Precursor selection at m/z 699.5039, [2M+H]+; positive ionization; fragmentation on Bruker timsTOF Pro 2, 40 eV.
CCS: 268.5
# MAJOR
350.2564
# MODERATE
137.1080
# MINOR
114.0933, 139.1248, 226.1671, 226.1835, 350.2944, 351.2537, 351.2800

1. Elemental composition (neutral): C18H31N5O2
2. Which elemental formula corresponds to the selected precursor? C36H63N10O4+
3. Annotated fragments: 350.2564 C18H32N5O2+, 137.1080 C8H13N2+
4. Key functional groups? amide; methoxy; secondary amine; tertiary amine; piperazine; pyrrolidine; pyrazole
5. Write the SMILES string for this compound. COC1CNC(C(=O)N2CCN(Cc3cnn(C(C)(C)C)c3)CC2)C1
